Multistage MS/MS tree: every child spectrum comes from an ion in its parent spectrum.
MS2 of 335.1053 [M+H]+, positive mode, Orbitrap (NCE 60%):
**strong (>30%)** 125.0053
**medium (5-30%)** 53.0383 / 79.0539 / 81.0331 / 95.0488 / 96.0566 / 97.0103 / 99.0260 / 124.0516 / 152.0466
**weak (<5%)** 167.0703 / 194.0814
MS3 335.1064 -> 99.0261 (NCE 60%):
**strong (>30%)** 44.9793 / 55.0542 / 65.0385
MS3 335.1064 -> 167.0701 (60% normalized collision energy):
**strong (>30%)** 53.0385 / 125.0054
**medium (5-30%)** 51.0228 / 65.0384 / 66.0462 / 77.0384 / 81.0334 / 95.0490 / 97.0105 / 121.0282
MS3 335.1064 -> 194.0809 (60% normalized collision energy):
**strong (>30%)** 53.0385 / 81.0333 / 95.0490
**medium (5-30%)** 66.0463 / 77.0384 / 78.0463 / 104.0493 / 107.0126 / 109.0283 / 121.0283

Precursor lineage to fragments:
C16H19N2O4S+ -(C11H12N2O4)-> C5H7S+
C16H19N2O4S+ -(C7H8N2OS)-> C9H11O3+
C16H19N2O4S+ -(C6H7NOS)-> C10H12NO3+
{"formula": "C16H18N2O4S", "smiles": "COc1cc(C=NNC(=O)c2sccc2C)cc(OC)c1OC"}
